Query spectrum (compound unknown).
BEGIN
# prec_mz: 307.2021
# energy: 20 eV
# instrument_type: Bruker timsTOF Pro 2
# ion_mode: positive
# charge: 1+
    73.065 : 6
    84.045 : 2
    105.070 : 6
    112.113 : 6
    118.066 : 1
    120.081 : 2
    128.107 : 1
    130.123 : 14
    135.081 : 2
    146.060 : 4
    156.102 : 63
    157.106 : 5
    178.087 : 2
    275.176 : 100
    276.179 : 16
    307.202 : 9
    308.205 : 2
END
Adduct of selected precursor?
[M+H]+
What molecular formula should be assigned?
C17H26N2O3
Structure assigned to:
N-{[2-(methoxymethyl)phenyl]methyl}-2,2,6-trimethylmorpholine-4-carboxamide
Canonical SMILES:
CC1(C)CN(C(=O)NCc2ccccc2COC)CC(C)O1
